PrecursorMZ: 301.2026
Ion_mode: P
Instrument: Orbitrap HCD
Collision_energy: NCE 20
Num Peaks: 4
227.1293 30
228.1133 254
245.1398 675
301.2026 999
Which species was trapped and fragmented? [M+H]+. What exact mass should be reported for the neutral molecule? 300.1950. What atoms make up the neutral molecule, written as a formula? C17H24N4O. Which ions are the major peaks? 245.1398 C13H17N4O+; 228.1133 C13H14N3O+. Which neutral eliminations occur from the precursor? C4H8 (butene) to 245.1398. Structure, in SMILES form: Cc1cc(C)c(C#N)c(N2CCC(C(=O)NC(C)(C)C)C2)n1. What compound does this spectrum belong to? N-tert-butyl-1-(3-cyano-4,6-dimethylpyridin-2-yl)pyrrolidine-3-carboxamide.
